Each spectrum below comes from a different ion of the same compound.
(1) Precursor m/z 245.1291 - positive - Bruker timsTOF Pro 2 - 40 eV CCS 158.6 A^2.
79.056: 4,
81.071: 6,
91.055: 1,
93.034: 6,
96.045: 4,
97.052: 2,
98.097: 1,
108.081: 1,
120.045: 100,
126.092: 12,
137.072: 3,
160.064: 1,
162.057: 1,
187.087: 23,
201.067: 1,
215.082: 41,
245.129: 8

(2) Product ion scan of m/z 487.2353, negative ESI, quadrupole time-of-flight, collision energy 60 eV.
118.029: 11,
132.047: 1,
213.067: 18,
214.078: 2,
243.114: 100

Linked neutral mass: 244.1218 from 245.1291 as [M+H]+; 244.1213 from 487.2353 as [2M-H]-
{"formula": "C14H16N2O2", "fragments": "from the [M+H]+ precursor, 215.082 C12H11N2O2+; 187.087 C11H11N2O+; 120.045 C7H6NO+; 93.034 C6H5O+; 79.056 C6H7+", "smiles": "c1ccc(-c2nc(C(C)CC)cc(=O)[nH]2)cc1O"}
